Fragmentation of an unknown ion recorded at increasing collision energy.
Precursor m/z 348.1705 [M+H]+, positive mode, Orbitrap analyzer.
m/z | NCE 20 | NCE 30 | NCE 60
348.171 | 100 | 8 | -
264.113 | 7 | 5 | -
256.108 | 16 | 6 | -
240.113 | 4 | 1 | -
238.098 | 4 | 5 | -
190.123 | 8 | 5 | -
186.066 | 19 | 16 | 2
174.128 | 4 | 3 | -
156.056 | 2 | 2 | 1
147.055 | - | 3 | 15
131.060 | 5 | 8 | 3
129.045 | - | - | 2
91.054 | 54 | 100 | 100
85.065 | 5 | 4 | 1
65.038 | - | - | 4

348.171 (C21H22N3O2+) rules the low-energy spectrum, and 91.054 (C7H7+) rules the high-energy one.
Q: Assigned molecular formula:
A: C21H21N3O2
Q: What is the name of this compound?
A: N-benzyl-N-[(oxolan-2-yl)methyl]-1,7-naphthyridine-8-carboxamide
Q: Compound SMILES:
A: c1ccccc1CN(CC1CCCO1)C(=O)c1nccc2cccnc12
